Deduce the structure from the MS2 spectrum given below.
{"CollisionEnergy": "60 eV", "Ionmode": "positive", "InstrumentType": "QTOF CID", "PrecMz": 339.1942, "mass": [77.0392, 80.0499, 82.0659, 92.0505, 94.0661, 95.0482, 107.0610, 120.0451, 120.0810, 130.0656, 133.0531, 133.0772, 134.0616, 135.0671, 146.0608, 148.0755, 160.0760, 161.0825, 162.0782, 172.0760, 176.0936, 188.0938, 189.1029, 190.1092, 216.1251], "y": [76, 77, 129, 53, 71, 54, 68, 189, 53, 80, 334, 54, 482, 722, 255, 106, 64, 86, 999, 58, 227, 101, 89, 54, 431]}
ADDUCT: [M+H]+
PRECURSOR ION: C18H23N6O+
FRAGMENTS: 216.1251 C11H14N5+, 176.0936 C8H10N5+, 162.0782 C7H8N5+, 146.0608 C9H8NO+, 135.0671 C6H7N4+, 134.0616 C8H8NO+, 133.0531 C6H5N4+, 120.0451 C7H6NO+
FORMULA: C18H22N6O
RDBE: 11
GROUPS: methoxy; aniline nitrogen; benzene ring; piperidine
SMILES: COc1ccccc1NC1CCN(c2ccc3nnc(C)n3n2)CC1
